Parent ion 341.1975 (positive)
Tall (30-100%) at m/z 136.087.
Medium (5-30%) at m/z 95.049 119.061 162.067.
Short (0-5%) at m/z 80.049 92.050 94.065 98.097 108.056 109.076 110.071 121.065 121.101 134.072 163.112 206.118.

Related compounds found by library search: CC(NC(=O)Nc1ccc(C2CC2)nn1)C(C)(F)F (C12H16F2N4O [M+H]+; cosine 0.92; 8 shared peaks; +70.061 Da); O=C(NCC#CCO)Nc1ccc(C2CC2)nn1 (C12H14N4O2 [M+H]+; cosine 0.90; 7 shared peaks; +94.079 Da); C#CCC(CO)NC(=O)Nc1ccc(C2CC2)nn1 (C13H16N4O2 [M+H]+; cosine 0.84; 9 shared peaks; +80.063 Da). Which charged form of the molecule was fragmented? [M+H]+. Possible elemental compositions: C19H24N4O2 (+0.9 ppm), C16H33FO2S2 (-1.1 ppm), C15H29FO7 (+1.4 ppm), C17H23F3N4 (+8.1 ppm), C16H28N4O2S (-9.0 ppm); 38 CHNOPSFCl formulas within 10 ppm. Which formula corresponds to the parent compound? C19H24N4O2. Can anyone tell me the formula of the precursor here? C19H25N4O2+. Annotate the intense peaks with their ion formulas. 162.067 C8H8N3O+, 136.087 C7H10N3+, 119.061 C7H7N2+, 109.076 C6H9N2+, 98.097 C6H12N+, 95.049 C6H7O+, 92.050 C6H6N+. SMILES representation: n1nc(NC(=O)N2CCCCCC2c2ccc(C)o2)ccc1C1CC1. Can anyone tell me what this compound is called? N-(6-cyclopropylpyridazin-3-yl)-2-(5-methylfuran-2-yl)azepane-1-carboxamide. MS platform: Bruker timsTOF Pro 2. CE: 40 eV. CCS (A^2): 185.6.
